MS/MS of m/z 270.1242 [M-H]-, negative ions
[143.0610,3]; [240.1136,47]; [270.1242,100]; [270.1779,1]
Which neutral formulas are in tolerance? C12H21ClF3N (+0.1 ppm), C7H21N5O4S (+0.2 ppm), C15H17N3O2 (-2.2 ppm), C7H19ClFN7O (-3.3 ppm), C8H17N9S (-4.7 ppm); 8 CHNOPSFCl formulas within 5 ppm. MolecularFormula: C15H17N3O2. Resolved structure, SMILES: N(CC1(C)COC1)C(=O)c1cnc(-c2ccccc2)[nH]1. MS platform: Orbitrap ID-X. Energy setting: 20% (normalized).
